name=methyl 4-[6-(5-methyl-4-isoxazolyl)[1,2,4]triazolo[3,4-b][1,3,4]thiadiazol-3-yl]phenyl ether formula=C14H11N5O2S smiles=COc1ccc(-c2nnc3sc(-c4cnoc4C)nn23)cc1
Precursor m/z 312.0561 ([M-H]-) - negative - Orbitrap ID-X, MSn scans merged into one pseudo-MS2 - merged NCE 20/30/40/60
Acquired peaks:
m/z | 64.007 | 107.025 | 65.014 | 118.030 | 312.055 | 270.045 | 162.002 | 205.031 | 297.032 | 57.976 | 92.002 | 243.034 | 211.018 | 195.995 | 90.035 | 132.033
Abund | 1.00 | 0.96 | 0.89 | 0.25 | 0.22 | 0.18 | 0.15 | 0.10 | 0.08 | 0.07 | 0.07 | 0.05 | 0.05 | 0.04 | 0.03 | 0.02
